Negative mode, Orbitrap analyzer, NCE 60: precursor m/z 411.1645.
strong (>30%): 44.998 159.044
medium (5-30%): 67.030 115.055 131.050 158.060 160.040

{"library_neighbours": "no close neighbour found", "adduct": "[M+HCOO]-", "candidate_formulas": "C20H27FO3S (-0.5 ppm), C18H21F3N4O (-1.2 ppm), C14H27ClN4O5 (-1.9 ppm), C14H28FN4O2PS (+2.3 ppm), C20H25ClF2N2 (-3.1 ppm); 32 CHNOPSFCl formulas within 5 ppm", "formula": "C18H21F3N4O", "fragments": "158.060 C10H8NO-, 131.050 C9H7O-, 67.030 C3H3N2-", "rdbe": "9", "smiles": "O=C(NCc1ccccc1-n1cccn1)C1CCCN(CC(F)(F)F)C1"}
